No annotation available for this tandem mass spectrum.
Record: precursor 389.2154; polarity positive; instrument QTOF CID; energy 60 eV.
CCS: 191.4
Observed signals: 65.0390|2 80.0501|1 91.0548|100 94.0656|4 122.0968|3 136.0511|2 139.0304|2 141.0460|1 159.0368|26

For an [M+H]+ ion, the uncharged species has mass 389.2154 - 1.0073 = 388.2081 Da.
Elemental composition C21H26F2N4O (+1.7 ppm, RDBE 10), picked from 69 formulas within 10 ppm.
Key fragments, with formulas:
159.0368 C6H5F2N2O+, loss of C15H22N2
94.0656 C6H8N+, loss of C15H19F2N3O
91.0548 C7H7+, loss of C14H20F2N4O; benzyl/tropylium
We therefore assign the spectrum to Cn1cc(C(=O)NCC2CN(Cc3ccccc3)CC23CCC3)c(C(F)F)n1, a compound of formula C21H26F2N4O.
